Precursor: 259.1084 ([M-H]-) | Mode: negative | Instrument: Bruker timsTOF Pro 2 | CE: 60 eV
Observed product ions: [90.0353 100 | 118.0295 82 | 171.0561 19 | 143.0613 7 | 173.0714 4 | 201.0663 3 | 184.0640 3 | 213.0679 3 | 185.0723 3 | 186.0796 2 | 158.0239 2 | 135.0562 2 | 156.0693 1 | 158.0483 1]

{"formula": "C14H16N2O3", "smiles": "COCCc1cc(=O)[nH]c(-c2cccc(OC)c2)n1", "name": "6-(2-methoxyethyl)-2-(3-methoxyphenyl)-3,4-dihydropyrimidin-4-one"}
